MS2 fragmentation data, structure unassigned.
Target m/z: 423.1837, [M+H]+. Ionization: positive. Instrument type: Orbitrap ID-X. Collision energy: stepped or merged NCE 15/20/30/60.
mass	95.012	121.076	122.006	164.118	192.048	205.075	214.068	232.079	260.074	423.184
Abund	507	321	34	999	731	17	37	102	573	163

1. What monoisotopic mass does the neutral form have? 422.1776
2. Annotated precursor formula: C23H27N4O2S+
3. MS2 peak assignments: 260.074 C14H14NO2S+, 192.048 C10H10NOS+, 164.118 C9H14N3+, 121.076 C7H9N2+, 95.012 C5H3O2+
4. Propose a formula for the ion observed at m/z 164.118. C9H14N3+
5. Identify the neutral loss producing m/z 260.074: C9H13N3
6. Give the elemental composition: C23H26N4O2S
7. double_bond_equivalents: 13
8. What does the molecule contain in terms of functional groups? amide; tertiary amine; aniline nitrogen; pyridine; piperazine; furan; thiophene
9. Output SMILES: O=C(Nc1sc2c(c1CN1CCN(c3ccccn3)CC1)CCCC2)c1ccco1
